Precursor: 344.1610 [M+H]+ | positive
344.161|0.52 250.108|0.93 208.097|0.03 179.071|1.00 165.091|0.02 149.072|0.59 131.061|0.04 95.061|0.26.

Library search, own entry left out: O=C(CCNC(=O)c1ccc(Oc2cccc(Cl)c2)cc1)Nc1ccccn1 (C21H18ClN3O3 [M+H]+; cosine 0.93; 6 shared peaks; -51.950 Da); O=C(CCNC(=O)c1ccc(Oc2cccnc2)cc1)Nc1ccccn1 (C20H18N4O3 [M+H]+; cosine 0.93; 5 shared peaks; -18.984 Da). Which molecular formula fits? C18H21N3O4. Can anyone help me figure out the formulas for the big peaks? 250.108 C13H16NO4+; 179.071 C10H11O3+; 149.072 C8H9N2O+; 131.061 C8H7N2+; 95.061 C5H7N2+. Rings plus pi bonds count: 10. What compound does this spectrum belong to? 3-[(3,5-dimethoxy-4-methylphenyl)formamido]-N-(pyridin-2-yl)propanamide. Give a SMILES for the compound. COc1cc(C(=O)NCCC(=O)Nc2ccccn2)cc(OC)c1C. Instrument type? Bruker timsTOF Pro 2. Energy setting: 20 eV. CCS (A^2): 188.9.
